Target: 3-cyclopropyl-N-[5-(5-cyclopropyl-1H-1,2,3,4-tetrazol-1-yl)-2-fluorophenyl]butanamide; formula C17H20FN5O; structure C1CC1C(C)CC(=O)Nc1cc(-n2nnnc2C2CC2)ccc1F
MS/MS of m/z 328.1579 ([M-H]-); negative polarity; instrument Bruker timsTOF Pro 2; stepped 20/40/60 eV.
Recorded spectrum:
171.0563 14
172.0644 63
211.0748 21
224.0836 13
250.0996 34
280.1459 24
308.1520 100 C17H18N5O-
328.1585 19 C17H19FN5O-
